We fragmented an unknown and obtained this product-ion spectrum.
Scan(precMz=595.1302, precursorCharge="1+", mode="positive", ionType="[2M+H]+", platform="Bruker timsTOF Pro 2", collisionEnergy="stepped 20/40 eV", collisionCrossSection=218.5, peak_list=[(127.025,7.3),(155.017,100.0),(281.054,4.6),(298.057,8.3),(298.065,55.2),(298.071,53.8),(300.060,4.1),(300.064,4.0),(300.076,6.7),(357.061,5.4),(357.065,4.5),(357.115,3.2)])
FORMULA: C12H15N3O2S2
SMILES: CCc1nnc(SCc2ccc(C(=O)OC)s2)n1C
